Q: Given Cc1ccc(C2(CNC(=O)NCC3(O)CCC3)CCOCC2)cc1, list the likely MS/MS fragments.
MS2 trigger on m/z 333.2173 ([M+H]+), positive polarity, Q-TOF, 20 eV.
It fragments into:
[
• 67.054 → 4.1 C5H7+
• 84.081 → 51.7 C5H10N+
• 102.092 → 100.0 C5H12NO+
• 127.087 → 3.7 C6H11N2O+
• 143.086 → 8.5 C11H11+
• 145.099 → 2.5
• 171.117 → 10.4 C13H15+
• 189.128 → 5.0 C13H17O+
• 206.154 → 8.3 C13H20NO+
• 232.134 → 10.8 C14H18NO2+
• 315.207 → 74.5 C19H27N2O2+
• 333.217 → 38.6 C19H29N2O3+
]
